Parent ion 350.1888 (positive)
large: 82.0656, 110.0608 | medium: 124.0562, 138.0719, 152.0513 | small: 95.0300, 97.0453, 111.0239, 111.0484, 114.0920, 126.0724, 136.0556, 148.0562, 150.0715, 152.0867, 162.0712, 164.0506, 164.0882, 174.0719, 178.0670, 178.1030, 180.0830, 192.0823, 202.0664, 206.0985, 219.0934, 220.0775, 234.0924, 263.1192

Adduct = [M+H]+
Candidate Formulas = C18H24FN3O3 (+3.9 ppm), C18H24F5N (-3.9 ppm), C26H23N (-4.4 ppm), C13H22F3N7O (-6.5 ppm), C23H24FNO (-7.6 ppm); 40 CHNOPSFCl formulas within 10 ppm
Formula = C18H24FN3O3
Precursor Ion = C18H25FN3O3+
Smiles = CN(C(=O)C1CC(=O)N(CCN2CCOCC2)C1)c1ccc(F)cc1
Instrument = Bruker timsTOF Pro 2
Collision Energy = 60 eV
